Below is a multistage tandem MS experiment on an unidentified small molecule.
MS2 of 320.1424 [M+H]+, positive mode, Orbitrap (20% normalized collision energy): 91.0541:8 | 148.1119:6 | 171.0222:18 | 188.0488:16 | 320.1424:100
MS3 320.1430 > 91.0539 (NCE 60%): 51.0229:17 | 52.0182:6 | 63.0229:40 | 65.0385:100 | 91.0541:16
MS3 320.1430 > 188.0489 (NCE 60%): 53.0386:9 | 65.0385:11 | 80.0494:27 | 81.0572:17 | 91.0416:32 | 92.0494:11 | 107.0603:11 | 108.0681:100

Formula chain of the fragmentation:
C16H22N3O2S+ -(C9H15N3O2S)-> C7H7+
C16H22N3O2S+ -(C10H12)-> C6H10N3O2S+
- MolecularFormula: C16H21N3O2S
- Compound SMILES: Cc1cc(S(=O)(=O)NC(C)CCc2ccccc2)cnc1N
